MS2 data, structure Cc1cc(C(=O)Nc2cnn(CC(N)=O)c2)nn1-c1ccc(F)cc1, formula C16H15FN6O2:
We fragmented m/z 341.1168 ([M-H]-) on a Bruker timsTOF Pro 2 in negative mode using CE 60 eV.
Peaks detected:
above 30% of base peak: 110.0408. 5-30%: 148.0557, 175.0666 [C10H8FN2-]. below 5%: 90.0351, 108.0211.
Collision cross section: 192.0
